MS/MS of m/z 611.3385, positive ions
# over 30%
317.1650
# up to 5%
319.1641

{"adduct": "[2M+Na]+", "formula": "C16H23FN2O2", "instrument": "Bruker timsTOF Pro 2", "collision_energy": "40 eV", "ccs": "259.1"}
